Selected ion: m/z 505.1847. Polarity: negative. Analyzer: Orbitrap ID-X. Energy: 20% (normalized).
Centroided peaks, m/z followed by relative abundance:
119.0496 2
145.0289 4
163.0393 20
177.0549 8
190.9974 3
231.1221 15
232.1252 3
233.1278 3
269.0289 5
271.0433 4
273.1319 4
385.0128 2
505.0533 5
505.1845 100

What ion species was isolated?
[M-H]-
Predicted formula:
C29H30O8
Structure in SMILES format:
COc1cc(CC2COC(c3ccc(O)c(OC)c3)C2COC(=O)C=Cc2ccc(O)cc2)ccc1O
Which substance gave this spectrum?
Lariciresinol p-coumarate
